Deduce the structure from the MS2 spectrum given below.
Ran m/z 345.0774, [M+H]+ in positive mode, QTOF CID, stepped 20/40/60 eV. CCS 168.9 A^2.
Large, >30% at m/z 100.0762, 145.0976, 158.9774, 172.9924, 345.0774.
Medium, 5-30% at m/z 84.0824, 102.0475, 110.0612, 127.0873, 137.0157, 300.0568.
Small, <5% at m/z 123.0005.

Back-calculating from [M+H]+, 345.0774 - 1.0073 yields a neutral mass of 344.0701 Da.
Formula: C15H18Cl2N2O3, +2.0 ppm, RDBE 7 (one of 119 candidates at 10 ppm).
Main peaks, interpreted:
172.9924 C8H7Cl2+, loss of C7H12N2O3
158.9774 C7H5Cl2+, loss of C8H14N2O3
145.0976 C6H13N2O2+, loss of C9H6Cl2O
127.0873 C6H11N2O+, loss of C9H8Cl2O2
100.0762 C5H10NO+, loss of C10H9Cl2NO2
Putative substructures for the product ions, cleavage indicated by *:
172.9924 *CCc1ccc(Cl)cc1Cl
158.9774 *Cc1ccc(Cl)cc1Cl
145.0976 *N1CCCC(O)(C(N)=O)C1
127.0873 *N1CCCC(*)(C(N)=O)C1
We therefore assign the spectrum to NC(=O)C1(O)CCCN(C(=O)CCc2ccc(Cl)cc2Cl)C1, a compound of formula C15H18Cl2N2O3.
